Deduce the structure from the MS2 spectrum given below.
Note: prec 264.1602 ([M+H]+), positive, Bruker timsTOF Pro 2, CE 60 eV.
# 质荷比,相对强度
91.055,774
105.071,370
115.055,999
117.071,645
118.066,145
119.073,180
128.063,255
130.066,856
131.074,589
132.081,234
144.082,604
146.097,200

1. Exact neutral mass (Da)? 263.1521
2. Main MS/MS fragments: 130.066 C9H8N+, 115.055 C9H7+, 91.055 C7H7+
3. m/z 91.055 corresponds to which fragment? C7H7+
4. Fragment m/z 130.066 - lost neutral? C6H14O3
5. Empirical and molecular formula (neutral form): C15H21NO3
6. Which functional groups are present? carboxylic acid; tertiary amine; benzene ring; morpholine
7. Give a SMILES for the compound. Cc1ccccc1C1CN(CCCC(=O)O)CCO1
